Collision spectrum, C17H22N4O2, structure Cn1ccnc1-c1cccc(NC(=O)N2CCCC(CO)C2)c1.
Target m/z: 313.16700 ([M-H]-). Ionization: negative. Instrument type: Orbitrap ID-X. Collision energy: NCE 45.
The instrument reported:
{"peak_list": [[41.00278, 40], [41.99805, 191], [43.01844, 96], [56.05003, 383], [69.03400, 77], [82.06574, 39], [83.04956, 100], [110.06048, 37], [112.07625, 999], [114.09184, 376], [170.07164, 466], [172.08725, 811], [198.06648, 796], [200.08102, 31], [313.16620, 56]]}
